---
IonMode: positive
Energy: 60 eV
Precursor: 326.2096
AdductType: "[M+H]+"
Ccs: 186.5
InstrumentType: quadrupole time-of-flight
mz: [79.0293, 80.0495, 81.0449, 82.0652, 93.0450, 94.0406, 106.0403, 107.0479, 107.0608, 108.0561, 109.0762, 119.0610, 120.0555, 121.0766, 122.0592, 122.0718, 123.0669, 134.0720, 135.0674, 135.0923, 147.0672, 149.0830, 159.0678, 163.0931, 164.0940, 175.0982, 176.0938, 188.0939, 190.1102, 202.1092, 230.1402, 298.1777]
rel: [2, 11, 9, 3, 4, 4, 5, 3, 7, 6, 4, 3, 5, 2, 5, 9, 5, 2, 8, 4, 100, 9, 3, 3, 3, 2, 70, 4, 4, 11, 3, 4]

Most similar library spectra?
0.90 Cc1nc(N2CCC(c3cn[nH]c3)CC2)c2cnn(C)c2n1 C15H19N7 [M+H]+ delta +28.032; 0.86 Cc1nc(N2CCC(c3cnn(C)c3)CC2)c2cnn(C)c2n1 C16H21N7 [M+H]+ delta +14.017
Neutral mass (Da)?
325.2015
Candidate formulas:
C15H32ClNO4 (+1.0 ppm), C17H23N7 (+2.6 ppm), C9H27N9O2S (+4.6 ppm), C16H27N3O4 (+6.7 ppm), C15H33Cl2N3 (-8.7 ppm); 24 CHNOPSFCl formulas within 10 ppm
Q: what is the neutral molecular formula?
C17H23N7
Product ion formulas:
202.1092 C10H12N5+; 176.0938 C8H10N5+; 149.0830 C7H9N4+; 147.0672 C7H7N4+; 135.0674 C6H7N4+; 107.0608 C6H7N2+; 81.0449 C4H5N2+; 80.0495 C5H6N+
Assigned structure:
CCn1cc(C2CCN(c3nc(C)nc4c3cnn4C)CC2)cn1
